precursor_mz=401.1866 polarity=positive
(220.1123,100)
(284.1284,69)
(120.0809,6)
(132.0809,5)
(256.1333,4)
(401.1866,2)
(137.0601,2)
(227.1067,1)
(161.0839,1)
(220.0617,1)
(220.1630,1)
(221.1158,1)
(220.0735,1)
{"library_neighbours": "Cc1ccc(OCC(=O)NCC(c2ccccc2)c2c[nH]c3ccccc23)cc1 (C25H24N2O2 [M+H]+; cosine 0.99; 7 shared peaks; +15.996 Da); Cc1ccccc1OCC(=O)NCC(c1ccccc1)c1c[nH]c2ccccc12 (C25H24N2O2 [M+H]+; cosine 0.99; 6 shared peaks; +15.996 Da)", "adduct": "[M+H]+", "candidate_formulas": "C18H30ClN4O2P (-0.4 ppm), C19H30Cl2N4O (-0.9 ppm), C13H27F2N6O4P (-1.6 ppm), C25H24N2O3 (+1.6 ppm), C13H28N4O10 (-3.0 ppm); 55 CHNOPSFCl formulas within 5 ppm", "formula": "C25H24N2O3", "precursor_ion": "C25H25N2O3+", "smiles": "COc1ccc(OCC(=O)NCC(c2ccccc2)c2c[nH]c3ccccc23)cc1", "instrument": "Orbitrap ID-X", "collision_energy": "NCE 15%"}
